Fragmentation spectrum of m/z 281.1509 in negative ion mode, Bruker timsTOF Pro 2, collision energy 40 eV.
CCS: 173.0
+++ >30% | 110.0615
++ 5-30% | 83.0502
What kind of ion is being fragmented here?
[M-H]-
Formula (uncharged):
C14H22N2O4
Major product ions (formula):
110.0615 C6H8NO-, 83.0502 C5H7O-
Key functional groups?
carboxylic acid; amide; piperazine
What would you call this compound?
1-[4-(2,2-dimethylpropanoyl)piperazine-1-carbonyl]cyclopropane-1-carboxylic acid
Enter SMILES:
CC(C)(C)C(=O)N1CCN(C(=O)C2(C(=O)O)CC2)CC1
